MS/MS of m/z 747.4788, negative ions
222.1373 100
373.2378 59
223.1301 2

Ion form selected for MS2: [2M-H]-. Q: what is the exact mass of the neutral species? 374.2430. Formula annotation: C19H30N6O2. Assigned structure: CN(Cc1cc(=O)[nH]c(N)n1)C1CCN(C(=O)NCC2(C3CC3)CCC2)C1. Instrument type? Bruker timsTOF Pro 2. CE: 40 eV. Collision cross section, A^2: 273.8.
